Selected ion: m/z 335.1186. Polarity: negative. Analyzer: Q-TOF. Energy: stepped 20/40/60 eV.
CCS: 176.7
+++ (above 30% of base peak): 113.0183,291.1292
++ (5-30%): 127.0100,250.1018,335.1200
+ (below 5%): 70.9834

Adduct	[M-H]-
Fragments	291.1292 C14H19N4OS-, 113.0183 C4H5N2S-
Neutral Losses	CO2 (carbon dioxide) to 291.1292
Formula	C15H20N4O3S
Rdbe	8
Smiles	n1c(C(=O)O)csc1CNC(=O)C(C)Cc1c(C)nn(C)c1C
